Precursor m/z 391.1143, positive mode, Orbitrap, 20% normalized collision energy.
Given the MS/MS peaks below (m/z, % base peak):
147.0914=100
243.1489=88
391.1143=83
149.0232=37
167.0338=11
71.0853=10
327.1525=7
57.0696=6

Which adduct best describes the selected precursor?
[M+H]+
Uncharged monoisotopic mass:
390.1072
Parent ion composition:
C19H23N2O3S2+
Main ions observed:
243.1489 C15H19N2O+, 147.0914 C9H11N2+, 71.0853 C5H11+, 57.0696 C4H9+
What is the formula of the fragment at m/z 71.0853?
C5H11+
Product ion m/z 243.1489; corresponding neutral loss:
C4H4O2S2
Substructure-indicative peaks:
57.0696 = butyl cation
Which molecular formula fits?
C19H22N2O3S2
In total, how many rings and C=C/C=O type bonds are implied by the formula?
10
Which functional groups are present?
amide, aniline nitrogen, sulfonamide, benzene ring, thiophene
Please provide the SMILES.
O=C(Nc1ccc2c(c1)CCCN2S(=O)(=O)c1cccs1)C1CCCC1
